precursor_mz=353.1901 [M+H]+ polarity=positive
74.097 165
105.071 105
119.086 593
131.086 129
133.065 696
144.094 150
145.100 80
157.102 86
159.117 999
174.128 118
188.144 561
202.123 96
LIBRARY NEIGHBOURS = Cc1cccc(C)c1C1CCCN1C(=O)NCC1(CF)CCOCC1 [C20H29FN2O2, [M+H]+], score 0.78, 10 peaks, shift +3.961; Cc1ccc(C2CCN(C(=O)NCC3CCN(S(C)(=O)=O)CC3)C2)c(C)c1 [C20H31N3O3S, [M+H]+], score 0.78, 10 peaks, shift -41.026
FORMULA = C18H28N2O3S
FRAGMENTS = 188.144 C13H18N+; 174.128 C12H16N+; 159.117 C12H15+; 144.094 C11H12+; 131.086 C10H11+; 119.086 C9H11+; 105.071 C8H9+; 74.097 C4H12N+
SMILES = CCN(CC)S(=O)(=O)CC(=O)N1CCC(c2ccc(C)cc2C)C1
INSTRUMENT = Bruker timsTOF Pro 2
COLLISION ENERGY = 40 eV
CCS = 189.2
